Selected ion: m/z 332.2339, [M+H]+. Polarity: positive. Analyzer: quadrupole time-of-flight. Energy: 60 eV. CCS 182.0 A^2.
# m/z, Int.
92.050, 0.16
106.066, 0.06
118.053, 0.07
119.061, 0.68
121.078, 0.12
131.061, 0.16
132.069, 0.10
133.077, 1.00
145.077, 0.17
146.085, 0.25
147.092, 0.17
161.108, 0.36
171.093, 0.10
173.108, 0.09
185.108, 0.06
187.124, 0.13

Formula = C19H29N3O2
Groups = amide, alcohol, aniline nitrogen, benzene ring, piperidine
Smiles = CC1CCCN(C(=O)CNc2ccccc2N2CCC(O)CC2)C1
